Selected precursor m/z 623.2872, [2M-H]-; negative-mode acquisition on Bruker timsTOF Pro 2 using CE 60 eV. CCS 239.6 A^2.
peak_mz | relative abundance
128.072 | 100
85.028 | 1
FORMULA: C18H20N2O3
PRECURSOR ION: C36H39N4O6-
FRAGMENTS: 128.072 C6H10NO2-
SMILES: CC1(C(=O)O)CCN(C(=O)NCc2ccc3ccccc3c2)C1
